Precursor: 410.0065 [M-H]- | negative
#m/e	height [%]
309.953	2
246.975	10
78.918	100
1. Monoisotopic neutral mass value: 411.0140
2. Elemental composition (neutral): C17H18BrNO4S
3. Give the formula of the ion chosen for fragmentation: C17H17BrNO4S-
4. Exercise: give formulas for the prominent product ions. 78.918 Br-
5. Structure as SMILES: c1(-c2ccc(Br)cc2)ccc(S(=O)(=O)NC(C(=O)O)C(C)C)cc1
6. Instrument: Orbitrap ID-X
7. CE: NCE 60
